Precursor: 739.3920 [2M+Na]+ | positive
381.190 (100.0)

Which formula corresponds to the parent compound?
C19H26N4O3
Instrument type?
Bruker timsTOF Pro 2
Which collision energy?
20 eV
CCS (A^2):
261.0
